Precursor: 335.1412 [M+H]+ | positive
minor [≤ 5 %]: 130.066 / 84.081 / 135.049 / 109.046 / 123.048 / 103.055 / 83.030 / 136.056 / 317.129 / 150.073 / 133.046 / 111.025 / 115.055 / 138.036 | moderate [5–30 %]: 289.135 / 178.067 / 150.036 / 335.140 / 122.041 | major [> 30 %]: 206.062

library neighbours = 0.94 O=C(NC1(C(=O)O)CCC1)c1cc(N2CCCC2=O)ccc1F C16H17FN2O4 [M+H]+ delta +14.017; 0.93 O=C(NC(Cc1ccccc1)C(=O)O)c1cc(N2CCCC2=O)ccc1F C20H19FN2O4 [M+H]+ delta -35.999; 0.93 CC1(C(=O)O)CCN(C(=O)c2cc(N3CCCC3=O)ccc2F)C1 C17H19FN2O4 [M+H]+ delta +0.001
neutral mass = 334.1329
candidate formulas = C10H16F6N6 (-0.4 ppm), C17H19FN2O4 (+3.1 ppm), C13H25ClF2O5 (-5.8 ppm), C17H20ClFN4 (-6.4 ppm), C11H24ClFN2O6 (+9.7 ppm); 64 CHNOPSFCl formulas within 10 ppm
formula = C17H19FN2O4
diagnostic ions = 109.046 = fluorobenzyl; 84.081 = tetrahydropyridinium (piperidine type)
smiles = C1CCN(c2ccc(F)c(C(=O)N3CCCCC3C(=O)O)c2)C1=O
instrument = Bruker timsTOF Pro 2
collision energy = 20/40/60 eV combined
ccs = 174.5
